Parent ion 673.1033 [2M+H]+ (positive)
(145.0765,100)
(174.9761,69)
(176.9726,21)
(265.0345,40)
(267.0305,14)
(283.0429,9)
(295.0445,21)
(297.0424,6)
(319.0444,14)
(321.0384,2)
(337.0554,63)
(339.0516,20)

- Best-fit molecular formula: C16H11ClF2N2O2
- Structure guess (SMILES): O=C1CCN(C(=O)c2ccc(F)c(Cl)c2F)c2ccccc2N1
- Instrument: Bruker timsTOF Pro 2
- CE: 40 eV
- Collision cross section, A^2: 230.9
